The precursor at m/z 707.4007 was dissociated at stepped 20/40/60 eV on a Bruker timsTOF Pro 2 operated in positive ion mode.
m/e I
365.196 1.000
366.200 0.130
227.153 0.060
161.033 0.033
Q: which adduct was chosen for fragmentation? [2M+Na]+. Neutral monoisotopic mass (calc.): 342.2056. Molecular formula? C19H26N4O2. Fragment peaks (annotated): 161.033 C6H6N2NaO2+. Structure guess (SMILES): Cc1cc(CNC(=O)N2CCN(Cc3ccccc3)C(C)(C)C2)on1.
